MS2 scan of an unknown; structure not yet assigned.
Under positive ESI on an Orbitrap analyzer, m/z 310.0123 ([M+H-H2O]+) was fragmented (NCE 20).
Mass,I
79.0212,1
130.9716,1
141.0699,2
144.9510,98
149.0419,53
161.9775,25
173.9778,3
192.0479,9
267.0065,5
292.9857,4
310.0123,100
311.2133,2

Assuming [M+H-H2O]+, what neutral mass results? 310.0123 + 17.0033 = 327.0156 Da.
formula_candidates=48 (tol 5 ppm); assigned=C14H14ClNO2S2; error=+0.4 ppm; rdbe=8
Fragment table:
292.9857 C14H10ClOS2+, loss of ammonia (H3N)
192.0479 C10H10NOS+, loss of C4H3ClS
161.9775 C5H5ClNOS+, loss of C9H8S
149.0419 C9H9S+, loss of C5H4ClNOS
144.9510 C5H2ClOS+, loss of C9H11NS
Fragment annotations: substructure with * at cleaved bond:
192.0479 *C(=O)NCC1(*)CCCc2sccc21
161.9775 *NC(=O)c1ccc(Cl)s1
149.0419 *CC1(*)CCCc2sccc21
144.9510 *C(=O)c1ccc(Cl)s1
The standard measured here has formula C14H14ClNO2S2 and structure O=C(NCC1(O)CCCc2sccc21)c1ccc(Cl)s1.
